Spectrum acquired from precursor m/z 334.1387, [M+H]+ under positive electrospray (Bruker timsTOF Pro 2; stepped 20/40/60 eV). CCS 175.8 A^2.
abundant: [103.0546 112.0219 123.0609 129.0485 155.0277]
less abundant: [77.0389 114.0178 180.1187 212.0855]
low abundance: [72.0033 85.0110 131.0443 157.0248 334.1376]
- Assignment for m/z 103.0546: C8H7+
- Seeing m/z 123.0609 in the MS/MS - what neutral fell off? C9H13N3OS
- MolecularFormula: C17H20FN3OS
- Sum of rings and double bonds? 9
- Which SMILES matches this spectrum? Cc1cnc(CNC(=O)N(C2CC2)C(C)c2ccccc2F)s1
